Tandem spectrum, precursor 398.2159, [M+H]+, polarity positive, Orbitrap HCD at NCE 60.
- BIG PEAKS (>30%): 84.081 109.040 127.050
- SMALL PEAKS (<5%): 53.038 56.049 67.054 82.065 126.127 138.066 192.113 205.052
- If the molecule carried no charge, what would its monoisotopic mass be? 397.2089
- What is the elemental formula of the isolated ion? C19H27F3N5O+
- Top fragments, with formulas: 192.113 C10H14N3O+; 109.040 C5H5N2O+; 84.081 C5H10N+
- What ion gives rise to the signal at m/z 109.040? C5H5N2O+
- Mass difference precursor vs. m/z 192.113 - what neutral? C9H13F3N2
- Which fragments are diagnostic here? 84.081 = tetrahydropyridinium (piperidine type)
- Which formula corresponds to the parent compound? C19H26F3N5O
- How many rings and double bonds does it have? 8
- Can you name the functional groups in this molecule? amide, piperidine, pyrazole, trifluoromethyl
- Translate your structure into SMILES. CCC(CC)n1nc(C)cc1C(=O)N1CCCC(n2ccc(C(F)(F)F)n2)C1
